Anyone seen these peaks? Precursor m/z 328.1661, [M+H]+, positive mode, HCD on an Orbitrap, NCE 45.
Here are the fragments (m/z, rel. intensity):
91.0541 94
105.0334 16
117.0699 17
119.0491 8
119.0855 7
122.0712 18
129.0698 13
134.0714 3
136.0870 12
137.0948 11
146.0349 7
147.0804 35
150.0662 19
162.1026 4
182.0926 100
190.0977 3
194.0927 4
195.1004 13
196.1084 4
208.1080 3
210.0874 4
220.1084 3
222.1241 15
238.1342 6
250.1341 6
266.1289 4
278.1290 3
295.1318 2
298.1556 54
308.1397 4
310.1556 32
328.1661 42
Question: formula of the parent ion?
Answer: C18H22N3O3+
Question: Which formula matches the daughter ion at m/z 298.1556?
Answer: C17H20N3O2+
Question: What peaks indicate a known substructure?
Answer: 91.0541 = benzyl/tropylium
Question: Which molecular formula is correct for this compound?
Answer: C18H21N3O3
Question: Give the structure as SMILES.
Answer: c1(C2CCOC2c2nnc3n2CC(C(=O)OC)CC3)ccccc1
